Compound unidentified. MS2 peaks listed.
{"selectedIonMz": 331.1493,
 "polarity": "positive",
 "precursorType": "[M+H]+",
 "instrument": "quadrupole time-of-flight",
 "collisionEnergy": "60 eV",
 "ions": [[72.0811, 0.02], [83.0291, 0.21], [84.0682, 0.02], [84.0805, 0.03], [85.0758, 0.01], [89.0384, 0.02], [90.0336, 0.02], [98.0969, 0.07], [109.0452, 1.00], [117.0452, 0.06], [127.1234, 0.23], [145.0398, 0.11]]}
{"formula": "C15H23FN2O3S", "smiles": "C(O)C(CC)N1CCN(S(=O)(=O)Cc2cccc(F)c2)CC1"}
